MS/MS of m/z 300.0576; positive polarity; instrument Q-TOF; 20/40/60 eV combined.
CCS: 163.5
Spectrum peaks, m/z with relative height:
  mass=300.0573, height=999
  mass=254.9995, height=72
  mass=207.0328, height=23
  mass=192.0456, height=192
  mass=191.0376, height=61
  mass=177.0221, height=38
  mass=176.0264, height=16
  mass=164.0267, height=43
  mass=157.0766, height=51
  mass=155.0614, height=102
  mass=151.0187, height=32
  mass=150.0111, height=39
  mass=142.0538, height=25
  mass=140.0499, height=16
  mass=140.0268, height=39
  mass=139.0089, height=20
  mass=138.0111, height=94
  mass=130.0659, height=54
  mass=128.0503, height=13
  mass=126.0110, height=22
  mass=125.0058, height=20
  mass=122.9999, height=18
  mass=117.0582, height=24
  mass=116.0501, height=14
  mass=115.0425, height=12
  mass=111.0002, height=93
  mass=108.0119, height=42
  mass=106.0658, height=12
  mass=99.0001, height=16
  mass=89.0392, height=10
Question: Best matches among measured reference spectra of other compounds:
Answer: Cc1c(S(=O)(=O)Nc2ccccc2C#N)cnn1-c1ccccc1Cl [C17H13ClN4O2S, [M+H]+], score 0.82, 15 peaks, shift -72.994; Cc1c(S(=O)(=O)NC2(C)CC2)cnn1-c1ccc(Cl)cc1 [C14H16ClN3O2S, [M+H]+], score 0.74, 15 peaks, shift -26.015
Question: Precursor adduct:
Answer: [M+H]+
Question: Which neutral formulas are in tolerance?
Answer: C9H15ClFN3O3S (-1.2 ppm), C12H14ClN3O2S (+2.7 ppm), C8H4F3N9O (+4.1 ppm), C9H13Cl2F2N5 (-4.3 ppm); 54 CHNOPSFCl formulas within 10 ppm
Question: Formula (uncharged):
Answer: C12H14ClN3O2S
Question: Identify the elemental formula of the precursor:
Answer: C12H15ClN3O2S+
Question: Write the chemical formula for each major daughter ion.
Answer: 254.9995 C10H8ClN2O2S+; 191.0376 C10H8ClN2+; 177.0221 C9H6ClN2+; 157.0766 C10H9N2+; 111.0002 C6H4Cl+; 108.0119 C2H6NO2S+
Question: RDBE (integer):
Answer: 7
Question: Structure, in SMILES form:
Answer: Clc1ccccc1-n1ncc(S(=O)(=O)N(C)C)c1C
